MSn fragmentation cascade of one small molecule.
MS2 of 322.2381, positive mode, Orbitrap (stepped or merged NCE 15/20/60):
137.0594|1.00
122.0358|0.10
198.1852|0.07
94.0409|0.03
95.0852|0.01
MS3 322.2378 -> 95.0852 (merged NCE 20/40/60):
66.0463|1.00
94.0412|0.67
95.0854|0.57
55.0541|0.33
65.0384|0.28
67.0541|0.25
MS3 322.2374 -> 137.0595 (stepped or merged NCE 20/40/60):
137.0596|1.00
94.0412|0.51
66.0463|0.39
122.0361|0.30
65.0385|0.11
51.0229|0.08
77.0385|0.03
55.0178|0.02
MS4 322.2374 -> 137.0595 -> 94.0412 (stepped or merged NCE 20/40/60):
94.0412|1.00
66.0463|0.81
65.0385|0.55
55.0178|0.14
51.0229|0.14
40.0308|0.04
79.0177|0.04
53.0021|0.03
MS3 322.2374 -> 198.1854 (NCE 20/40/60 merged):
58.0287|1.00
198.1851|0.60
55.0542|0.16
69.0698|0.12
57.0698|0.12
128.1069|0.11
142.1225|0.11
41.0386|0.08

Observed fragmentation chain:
C19H32NO3+ -(C12H21NO3)-> C7H11+
C19H32NO3+ -(C11H23NO)-> C8H9O2+ -(C2H3O)-> C6H6O+
C19H32NO3+ -(C7H8O2)-> C12H24NO+
{"adduct": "[M+H]+", "formula": "C19H31NO3", "smiles": "C(CCCCC(=O)NCc1ccc(O)c(OC)c1)CCC(C)C", "name": "homodihydrocapsaicin"}
